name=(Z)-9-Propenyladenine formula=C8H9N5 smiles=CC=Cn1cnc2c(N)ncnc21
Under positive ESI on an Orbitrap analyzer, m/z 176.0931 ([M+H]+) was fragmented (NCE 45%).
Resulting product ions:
mass/charge	86.003	94.040	105.045	119.035	125.071	132.056	134.071	136.062	149.082	159.067	176.093
Abundance	36	4	2	11	2	3	2	100	2	8	31
annotation	-	-	-	C5H3N4+	-	-	-	C5H6N5+	-	C8H7N4+	C8H10N5+
